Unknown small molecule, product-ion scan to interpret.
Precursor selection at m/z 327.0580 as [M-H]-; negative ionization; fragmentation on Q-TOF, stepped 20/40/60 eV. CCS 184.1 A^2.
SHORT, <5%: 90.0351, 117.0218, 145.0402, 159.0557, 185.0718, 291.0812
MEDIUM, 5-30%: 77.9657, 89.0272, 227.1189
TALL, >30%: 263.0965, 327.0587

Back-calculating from [M-H]-, 327.0580 + 1.0073 yields a neutral mass of 328.0653 Da.
Tolerance 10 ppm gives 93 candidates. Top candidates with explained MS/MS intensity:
C14H17ClN2O3S +1.3 ppm, 100%
C11H18ClFN2O4S -2.2 ppm, 91%
C12H16N4O3S2 -3.4 ppm, 78%
The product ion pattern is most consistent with C14H17ClN2O3S (mass error +1.3 ppm, RDBE 7).
Fragment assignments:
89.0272 C6H3N-, loss of C8H13ClNO3S
77.9657 NO2S-, loss of C14H16ClNO
Substructure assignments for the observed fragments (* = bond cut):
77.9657 *S(N)(=O)=O
Solution: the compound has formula C14H17ClN2O3S and SMILES NS(=O)(=O)c1ccc(C(=O)N2CCC(C3CC3)C2)cc1Cl.
